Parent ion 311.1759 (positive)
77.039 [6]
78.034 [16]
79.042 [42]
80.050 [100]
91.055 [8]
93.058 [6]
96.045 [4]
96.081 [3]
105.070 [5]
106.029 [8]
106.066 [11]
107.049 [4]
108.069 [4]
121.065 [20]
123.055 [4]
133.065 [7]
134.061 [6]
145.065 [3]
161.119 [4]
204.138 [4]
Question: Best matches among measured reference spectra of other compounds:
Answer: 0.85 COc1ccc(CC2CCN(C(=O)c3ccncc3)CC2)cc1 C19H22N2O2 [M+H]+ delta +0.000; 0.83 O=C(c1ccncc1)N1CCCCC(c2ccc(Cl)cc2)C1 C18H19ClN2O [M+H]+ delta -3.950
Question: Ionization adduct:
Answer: [M+H]+
Question: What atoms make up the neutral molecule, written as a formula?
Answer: C19H22N2O2
Question: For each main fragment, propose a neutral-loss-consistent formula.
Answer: 121.065 C8H9O+, 106.066 C7H8N+, 80.050 C5H6N+, 79.042 C5H5N+, 78.034 C5H4N+
Question: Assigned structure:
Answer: COc1ccc(C2CCCCCN2C(=O)c2ccncc2)cc1
Question: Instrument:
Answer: Bruker timsTOF Pro 2
Question: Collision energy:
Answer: 60 eV
Question: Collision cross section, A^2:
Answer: 178.3
